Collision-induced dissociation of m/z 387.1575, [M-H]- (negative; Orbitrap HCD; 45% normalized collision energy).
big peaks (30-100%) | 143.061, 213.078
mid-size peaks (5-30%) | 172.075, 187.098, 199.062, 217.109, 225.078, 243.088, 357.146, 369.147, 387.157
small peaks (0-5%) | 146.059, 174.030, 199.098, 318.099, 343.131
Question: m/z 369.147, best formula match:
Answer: C21H17N6O-
Question: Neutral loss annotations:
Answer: H2O (water) to 369.147, CH2O (formaldehyde) to 357.146
Question: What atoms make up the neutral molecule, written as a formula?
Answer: C21H20N6O2
Question: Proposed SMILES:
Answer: O=C(Nc1ccc2nc(N3CCOCC3)[nH]c2c1)c1cn[nH]c1-c1ccccc1
